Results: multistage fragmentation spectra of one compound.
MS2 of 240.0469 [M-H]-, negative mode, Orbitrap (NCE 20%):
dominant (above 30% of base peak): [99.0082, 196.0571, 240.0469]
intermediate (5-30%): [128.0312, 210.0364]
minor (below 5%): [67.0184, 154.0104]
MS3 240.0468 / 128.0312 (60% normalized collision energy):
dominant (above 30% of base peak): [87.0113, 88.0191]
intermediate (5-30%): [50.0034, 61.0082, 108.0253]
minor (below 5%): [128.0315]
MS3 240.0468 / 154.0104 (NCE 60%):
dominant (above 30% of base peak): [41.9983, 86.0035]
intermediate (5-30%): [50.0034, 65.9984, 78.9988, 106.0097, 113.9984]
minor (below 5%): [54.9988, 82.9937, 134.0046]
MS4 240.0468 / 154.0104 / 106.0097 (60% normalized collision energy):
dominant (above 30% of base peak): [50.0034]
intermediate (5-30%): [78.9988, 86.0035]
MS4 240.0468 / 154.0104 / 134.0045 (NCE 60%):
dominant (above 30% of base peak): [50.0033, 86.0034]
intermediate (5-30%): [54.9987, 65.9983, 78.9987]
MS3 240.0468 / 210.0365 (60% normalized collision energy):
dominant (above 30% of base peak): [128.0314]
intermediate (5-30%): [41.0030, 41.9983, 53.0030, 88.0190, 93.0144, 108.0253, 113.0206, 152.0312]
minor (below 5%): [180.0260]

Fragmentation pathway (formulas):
C11H8F2NO3-, minus C5H4O3 gives C6H4F2N-
C11H8F2NO3-, minus CH2O gives C10H6F2NO2-
formula: C11H9F2NO3
name: 1-(3,4-difluorophenyl)-5-oxopyrrolidine-3-carboxylic acid
smiles: C1C(C(=O)O)CC(=O)N1c1ccc(F)c(F)c1
